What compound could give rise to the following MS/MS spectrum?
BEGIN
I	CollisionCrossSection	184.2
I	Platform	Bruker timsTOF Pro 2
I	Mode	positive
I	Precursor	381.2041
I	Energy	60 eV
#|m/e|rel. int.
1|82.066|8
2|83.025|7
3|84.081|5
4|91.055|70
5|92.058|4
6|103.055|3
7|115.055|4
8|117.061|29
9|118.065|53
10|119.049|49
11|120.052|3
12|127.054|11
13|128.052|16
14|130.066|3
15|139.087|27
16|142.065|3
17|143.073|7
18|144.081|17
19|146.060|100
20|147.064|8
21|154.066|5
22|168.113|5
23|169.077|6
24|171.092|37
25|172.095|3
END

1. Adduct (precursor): [M+H]+
2. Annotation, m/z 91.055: C7H7+
3. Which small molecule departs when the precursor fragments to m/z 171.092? C9H14N4O2
4. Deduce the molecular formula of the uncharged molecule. C20H24N6O2
5. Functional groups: urea, benzene ring, piperidine, pyrazole
6. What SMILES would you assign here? C1CCN(C(=O)NCc2ccccc2Cn2cccn2)CC1c1nc(C)no1
7. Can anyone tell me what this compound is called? 3-(3-methyl-1,2,4-oxadiazol-5-yl)-N-({2-[(1H-pyrazol-1-yl)methyl]phenyl}methyl)piperidine-1-carboxamide
